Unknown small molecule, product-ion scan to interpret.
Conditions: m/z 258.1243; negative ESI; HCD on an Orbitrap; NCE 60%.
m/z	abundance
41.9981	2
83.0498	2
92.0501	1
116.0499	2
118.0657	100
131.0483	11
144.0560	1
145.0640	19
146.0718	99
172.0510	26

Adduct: [M-H]-
Formula: C14H17N3O2
Smiles: Cc1[nH]nc2cc(NC(=O)C3CCOCC3)ccc12
